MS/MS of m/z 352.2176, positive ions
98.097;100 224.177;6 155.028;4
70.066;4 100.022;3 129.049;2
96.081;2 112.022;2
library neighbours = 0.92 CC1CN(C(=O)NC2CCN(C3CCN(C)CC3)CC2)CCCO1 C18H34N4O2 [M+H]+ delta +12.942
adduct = [M+H]+
neutral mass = 351.2093
candidate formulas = C17H29N5OS (+3.0 ppm), C9H25F4N9O (-4.3 ppm), C14H33N5OS2 (-6.6 ppm), C16H33NO5S (+6.8 ppm), C17H26FN5O2 (+9.3 ppm); 23 CHNOPSFCl formulas within 10 ppm
formula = C17H29N5OS
fragments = 224.177 C12H22N3O+; 155.028 C6H7N2OS+; 98.097 C6H12N+; 70.066 C4H8N+
smiles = N1(C)CCC(N2CCC(NC(=O)NCCc3nccs3)CC2)CC1
instrument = Bruker timsTOF Pro 2
collision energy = 40 eV
ccs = 188.7
